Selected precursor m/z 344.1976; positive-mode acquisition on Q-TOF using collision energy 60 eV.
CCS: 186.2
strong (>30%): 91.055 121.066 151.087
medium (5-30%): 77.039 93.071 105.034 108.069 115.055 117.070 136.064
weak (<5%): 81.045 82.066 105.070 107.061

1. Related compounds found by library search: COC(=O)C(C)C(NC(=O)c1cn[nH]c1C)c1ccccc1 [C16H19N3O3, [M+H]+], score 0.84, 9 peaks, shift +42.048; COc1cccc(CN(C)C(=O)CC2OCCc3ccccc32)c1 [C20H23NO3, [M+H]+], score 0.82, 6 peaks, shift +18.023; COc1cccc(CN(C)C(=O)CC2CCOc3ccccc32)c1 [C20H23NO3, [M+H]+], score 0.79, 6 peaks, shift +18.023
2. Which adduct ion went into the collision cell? [M+H]+
3. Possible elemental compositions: C12H25N9OS (+0.1 ppm), C11H27ClFN7O2 (+1.3 ppm), C19H25N3O3 (+2.1 ppm), C17H27F2N3S (+2.8 ppm); 40 CHNOPSFCl formulas within 10 ppm
4. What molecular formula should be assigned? C19H25N3O3
5. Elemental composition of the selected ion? C19H26N3O3+
6. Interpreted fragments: 151.087 C8H11N2O+; 136.064 C7H8N2O+; 108.069 C6H8N2+; 91.055 C7H7+; 77.039 C6H5+
7. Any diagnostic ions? 91.055 = benzyl/tropylium, 77.039 = phenyl
8. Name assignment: methyl 2-methyl-3-{[1-methyl-5-(propan-2-yl)-1H-pyrazol-3-yl]formamido}-3-phenylpropanoate
9. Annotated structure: COC(=O)C(C)C(NC(=O)c1cc(C(C)C)n(C)n1)c1ccccc1
